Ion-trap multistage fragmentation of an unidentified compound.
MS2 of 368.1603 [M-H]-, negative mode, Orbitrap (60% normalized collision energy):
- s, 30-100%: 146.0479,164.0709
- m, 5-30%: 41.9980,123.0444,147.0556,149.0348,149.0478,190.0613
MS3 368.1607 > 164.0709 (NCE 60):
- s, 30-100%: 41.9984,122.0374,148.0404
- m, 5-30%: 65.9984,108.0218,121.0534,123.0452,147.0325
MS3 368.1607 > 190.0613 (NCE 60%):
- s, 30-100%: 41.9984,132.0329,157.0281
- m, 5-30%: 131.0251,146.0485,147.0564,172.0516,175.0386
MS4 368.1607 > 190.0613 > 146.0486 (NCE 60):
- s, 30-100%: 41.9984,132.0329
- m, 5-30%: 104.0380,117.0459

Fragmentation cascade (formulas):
C20H22N3O4- -(C11H14O2)-> C9H8N3O2- -(CH2NO)-> C8H6N2O-
FORMULA: C20H23N3O4
SMILES: COc1cc(C)c(C(C)NC(=O)c2ccc3[nH]c(=O)n(C)c3c2)cc1OC
